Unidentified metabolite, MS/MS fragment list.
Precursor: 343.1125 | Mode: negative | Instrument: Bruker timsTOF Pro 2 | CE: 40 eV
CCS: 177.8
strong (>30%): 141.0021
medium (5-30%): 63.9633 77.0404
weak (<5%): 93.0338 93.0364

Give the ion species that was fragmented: [M-H]-
Which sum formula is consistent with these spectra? C18H20N2O3S
Functional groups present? amide; sulfone; aniline nitrogen; benzene ring
Can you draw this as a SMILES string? O=C(CNc1cccc(CS(=O)(=O)c2ccccc2)c1)NC1CC1
